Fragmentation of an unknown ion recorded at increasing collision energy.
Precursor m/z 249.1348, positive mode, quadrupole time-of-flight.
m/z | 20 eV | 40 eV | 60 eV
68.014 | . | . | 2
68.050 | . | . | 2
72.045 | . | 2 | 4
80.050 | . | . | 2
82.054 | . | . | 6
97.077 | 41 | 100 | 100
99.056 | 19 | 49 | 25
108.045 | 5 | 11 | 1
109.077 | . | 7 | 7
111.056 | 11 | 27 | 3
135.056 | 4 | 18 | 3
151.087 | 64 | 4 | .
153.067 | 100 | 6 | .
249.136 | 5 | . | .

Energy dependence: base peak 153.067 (C7H9N2O2+) at low CE -> 97.077 (C5H9N2+) at high CE.
Which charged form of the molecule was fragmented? [M+H]+. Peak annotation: 153.067 C7H9N2O2+; 151.087 C8H11N2O+; 135.056 C7H7N2O+; 111.056 C5H7N2O+; 99.056 C4H7N2O+; 97.077 C5H9N2+. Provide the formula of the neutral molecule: C12H16N4O2. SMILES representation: C(=O)(CCn1nc(C)cc1C)Nc1cc(C)on1.
